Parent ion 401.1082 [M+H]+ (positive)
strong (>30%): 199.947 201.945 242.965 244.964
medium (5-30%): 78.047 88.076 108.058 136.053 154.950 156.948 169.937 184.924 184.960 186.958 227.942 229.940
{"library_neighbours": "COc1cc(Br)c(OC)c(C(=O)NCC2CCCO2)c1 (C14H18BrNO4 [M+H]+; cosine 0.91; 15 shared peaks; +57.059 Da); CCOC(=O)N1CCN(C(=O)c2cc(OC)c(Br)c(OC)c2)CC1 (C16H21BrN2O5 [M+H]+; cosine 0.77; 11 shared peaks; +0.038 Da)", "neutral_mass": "400.0998", "formula": "C17H25BrN2O4", "precursor_ion": "C17H26BrN2O4+", "fragments": "242.965 C9H8BrO3+; 199.947 C7H5BrO2+; 154.950 C6H4Br+; 108.058 C7H8O+; 78.047 C6H6+", "smiles": "COc1cc(Br)c(OC)c(C(=O)NCC(C)(C)N2CCOCC2)c1", "instrument": "Bruker timsTOF Pro 2", "collision_energy": "60 eV", "ccs": "189.2"}
